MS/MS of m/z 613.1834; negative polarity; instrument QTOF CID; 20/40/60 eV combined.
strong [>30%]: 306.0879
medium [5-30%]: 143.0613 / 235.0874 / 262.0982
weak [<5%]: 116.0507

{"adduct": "[2M-H]-", "neutral_mass": "307.0957", "formula": "C17H13N3O3", "precursor_ion": "C34H25N6O6-", "fragments": "306.0879 C17H12N3O3-; 262.0982 C16H12N3O-; 143.0613 C9H7N2-", "smiles": "O=C(O)c1cccc(NC(=O)c2cccc(-n3cccn3)c2)c1"}
